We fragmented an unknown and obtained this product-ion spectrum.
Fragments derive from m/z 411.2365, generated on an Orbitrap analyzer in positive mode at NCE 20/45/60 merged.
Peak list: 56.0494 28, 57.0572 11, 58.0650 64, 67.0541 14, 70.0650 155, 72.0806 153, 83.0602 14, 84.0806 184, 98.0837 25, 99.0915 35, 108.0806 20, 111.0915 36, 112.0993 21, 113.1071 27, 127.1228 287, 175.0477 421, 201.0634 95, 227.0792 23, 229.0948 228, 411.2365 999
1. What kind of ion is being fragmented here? [M+H]+
2. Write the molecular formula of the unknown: C21H29F3N4O
3. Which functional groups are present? tertiary amine; aniline nitrogen; pyridine; piperidine; piperazine; trifluoromethyl; alkyne
4. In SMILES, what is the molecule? CCN1CCN(CC#CCOC2CCN(c3cc(C(F)(F)F)ccn3)CC2)CC1
